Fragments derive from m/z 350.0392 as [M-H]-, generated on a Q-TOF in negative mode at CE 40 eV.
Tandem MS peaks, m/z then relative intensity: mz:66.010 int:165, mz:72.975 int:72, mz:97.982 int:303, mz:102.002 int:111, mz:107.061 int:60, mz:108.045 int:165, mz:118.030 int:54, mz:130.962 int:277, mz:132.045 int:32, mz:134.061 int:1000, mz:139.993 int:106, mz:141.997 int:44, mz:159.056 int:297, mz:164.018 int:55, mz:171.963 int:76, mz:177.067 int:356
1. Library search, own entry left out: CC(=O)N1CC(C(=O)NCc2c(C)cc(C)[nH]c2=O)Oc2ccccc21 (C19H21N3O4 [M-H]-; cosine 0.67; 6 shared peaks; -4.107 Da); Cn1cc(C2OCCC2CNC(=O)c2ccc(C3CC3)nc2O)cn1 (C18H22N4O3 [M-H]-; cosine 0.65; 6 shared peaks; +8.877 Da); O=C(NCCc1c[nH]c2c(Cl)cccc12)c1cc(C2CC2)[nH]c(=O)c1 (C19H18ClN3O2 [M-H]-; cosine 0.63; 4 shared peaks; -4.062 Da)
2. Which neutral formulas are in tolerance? C13H13N5O3S2 (+1.4 ppm), C16H12F2NO4P (-2.1 ppm), C10H6FN9O5 (-3.2 ppm), C13H13F4N3S2 (-6.3 ppm), C12H12ClF2N3O5 (+8.9 ppm); 125 CHNOPSFCl formulas within 10 ppm
3. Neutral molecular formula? C13H13N5O3S2
4. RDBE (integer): 10
5. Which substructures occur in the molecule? amide; thioether; benzene ring
6. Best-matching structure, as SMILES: NC(=O)C1CN(C(=O)CSc2nnc(N)s2)c2ccccc2O1
